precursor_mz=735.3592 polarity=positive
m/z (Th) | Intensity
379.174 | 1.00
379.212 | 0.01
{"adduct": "[2M+Na]+", "formula": "C19H24N4O3", "fragments": "379.174 C19H24N4NaO3+", "instrument": "Bruker timsTOF Pro 2", "collision_energy": "40 eV", "ccs": "267.8"}
